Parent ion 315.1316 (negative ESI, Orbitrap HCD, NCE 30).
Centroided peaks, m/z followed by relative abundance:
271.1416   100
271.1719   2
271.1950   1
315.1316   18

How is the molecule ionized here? [M-H]-. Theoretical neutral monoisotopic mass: 316.1399. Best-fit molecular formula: C15H19F3N2O2. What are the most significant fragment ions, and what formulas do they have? 271.1416 C14H18F3N2-. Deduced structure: FC(F)(F)c1cc(C(=O)O)ccc1CN1CCN(CC)CC1.
